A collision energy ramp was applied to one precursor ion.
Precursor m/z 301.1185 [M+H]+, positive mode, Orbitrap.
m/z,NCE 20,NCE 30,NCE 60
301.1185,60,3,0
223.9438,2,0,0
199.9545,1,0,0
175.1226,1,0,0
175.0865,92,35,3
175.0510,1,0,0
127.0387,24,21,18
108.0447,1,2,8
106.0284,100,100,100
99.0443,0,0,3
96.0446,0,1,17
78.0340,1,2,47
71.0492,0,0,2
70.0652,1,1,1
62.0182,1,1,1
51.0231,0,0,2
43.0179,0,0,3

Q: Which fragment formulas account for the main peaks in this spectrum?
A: 175.0865 C10H11N2O+, 127.0387 C6H7O3+, 106.0284 C6H4NO+, 96.0446 C5H6NO+, 78.0340 C5H4N+
Q: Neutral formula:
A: C16H16N2O4
Q: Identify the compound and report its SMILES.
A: Cc1cc(OC2CCN(C(=O)c3cccnc3)C2)cc(=O)o1
